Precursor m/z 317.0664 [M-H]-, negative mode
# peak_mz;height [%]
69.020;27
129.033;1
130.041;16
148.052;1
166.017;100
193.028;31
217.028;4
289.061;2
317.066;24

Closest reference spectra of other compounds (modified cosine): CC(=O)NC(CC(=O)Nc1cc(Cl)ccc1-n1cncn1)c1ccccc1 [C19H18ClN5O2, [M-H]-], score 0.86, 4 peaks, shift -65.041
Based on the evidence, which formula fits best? C12H11ClN8O
Annotated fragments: 217.028 C10H6ClN4-; 193.028 C8H6ClN4-; 69.020 CHN4-
Assigned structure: O=C(CCn1cnnn1)Nc1cc(Cl)ccc1-n1cncn1
Instrument: Orbitrap ID-X, MSn scans merged into one pseudo-MS2
CE: merged NCE 20/30/40/60
